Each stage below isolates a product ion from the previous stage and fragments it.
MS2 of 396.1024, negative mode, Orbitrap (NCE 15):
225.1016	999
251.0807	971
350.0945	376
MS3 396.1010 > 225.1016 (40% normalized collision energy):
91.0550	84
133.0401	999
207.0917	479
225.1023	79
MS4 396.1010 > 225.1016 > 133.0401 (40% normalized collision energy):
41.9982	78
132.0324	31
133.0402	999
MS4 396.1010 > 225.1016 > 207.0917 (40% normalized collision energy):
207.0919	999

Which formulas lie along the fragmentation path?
C20H18N3O4S- -(C6H5NO3S)-> C14H13N2O- -(C7H8)-> C7H5N2O-
C20H18N3O4S- -(C6H5NO3S)-> C14H13N2O- -(H2O)-> C14H11N2-
Question: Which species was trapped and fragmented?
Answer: [M+HCOO]-
Question: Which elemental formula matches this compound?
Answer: C19H17N3O2S
Question: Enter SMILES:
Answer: Cc1ccccc1C(=O)Nc1ccccc1NC(=O)Nc1cccs1
